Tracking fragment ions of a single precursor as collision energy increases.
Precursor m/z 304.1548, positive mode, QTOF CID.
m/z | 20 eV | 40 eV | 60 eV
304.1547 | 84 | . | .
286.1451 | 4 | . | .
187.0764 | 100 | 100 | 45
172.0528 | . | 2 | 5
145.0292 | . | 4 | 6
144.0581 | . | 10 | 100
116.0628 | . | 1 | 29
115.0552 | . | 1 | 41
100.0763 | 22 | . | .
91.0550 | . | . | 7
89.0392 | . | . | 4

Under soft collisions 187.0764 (C12H11O2+) leads; under hard collisions 144.0581 (C10H8O+) leads.
{"adduct": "[M+H]+", "fragments": "187.0764 C12H11O2+; 144.0581 C10H8O+; 116.0628 C9H8+; 115.0552 C9H7+; 100.0763 C5H10NO+", "formula": "C17H21NO4", "smiles": "CC(C)c1ccc2occ(C(=O)N3CC(O)CC3CO)c2c1", "name": "(3R,5S)-5-(hydroxymethyl)-1-[5-(propan-2-yl)-1-benzofuran-3-carbonyl]pyrrolidin-3-ol"}
